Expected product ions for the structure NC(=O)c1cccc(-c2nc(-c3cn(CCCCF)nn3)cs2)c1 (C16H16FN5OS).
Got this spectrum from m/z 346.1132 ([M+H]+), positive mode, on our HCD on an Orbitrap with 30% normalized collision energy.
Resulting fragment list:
172.0593 100
205.0432 81 C10H9N2OS+
244.0542 71
227.0276 68
217.0433 65
270.0701 48
162.0373 40 C9H8NS+
298.1013 40
152.0529 39
231.0589 37
318.1071 28
55.0543 24 C4H7+
281.0748 24
164.0166 24
319.0911 23
301.0811 22
147.0553 19
94.0651 19 C6H8N+
201.0484 17
269.0724 16
